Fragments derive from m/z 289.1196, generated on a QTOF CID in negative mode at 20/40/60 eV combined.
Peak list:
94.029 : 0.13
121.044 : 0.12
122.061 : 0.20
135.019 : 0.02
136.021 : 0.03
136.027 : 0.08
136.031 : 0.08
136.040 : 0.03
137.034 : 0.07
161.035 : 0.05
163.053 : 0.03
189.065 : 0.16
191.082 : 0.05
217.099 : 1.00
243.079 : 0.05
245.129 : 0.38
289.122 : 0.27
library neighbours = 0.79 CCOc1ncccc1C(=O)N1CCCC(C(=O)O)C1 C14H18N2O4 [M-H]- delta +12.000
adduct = [M-H]-
formula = C15H18N2O4
fragments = 245.129 C14H17N2O2-; 217.099 C12H13N2O2-; 189.065 C10H9N2O2-; 122.061 C7H8NO-; 94.029 C5H4NO-
groups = carboxylic acid, amide
smiles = C1C(NC(=O)c2coc(C3CCC3)n2)C1C1CC1C(=O)O
name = (1RS,1'RS&,2RS,2'RS&)-2'-(2-cyclobutyl-1,3-oxazole-4-amido)-[1,1'-bi(cyclopropane)]-2-carboxylic acid
